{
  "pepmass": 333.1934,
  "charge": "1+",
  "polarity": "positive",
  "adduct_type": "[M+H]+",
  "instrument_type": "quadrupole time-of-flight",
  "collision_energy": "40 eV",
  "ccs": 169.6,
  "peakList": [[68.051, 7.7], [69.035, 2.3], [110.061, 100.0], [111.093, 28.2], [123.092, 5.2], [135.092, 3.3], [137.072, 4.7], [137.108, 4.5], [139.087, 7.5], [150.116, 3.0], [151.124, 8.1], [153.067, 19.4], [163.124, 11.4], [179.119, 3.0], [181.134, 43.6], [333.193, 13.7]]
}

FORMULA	C17H24N4O3
SMILES	C(NC(=O)C1CCOC1c1c(C)nn(C)c1C)c1c(C)noc1C
NAME	(2S,3S)-N-[(3,5-dimethyl-1,2-oxazol-4-yl)methyl]-2-(1,3,5-trimethyl-1H-pyrazol-4-yl)oxolane-3-carboxamide
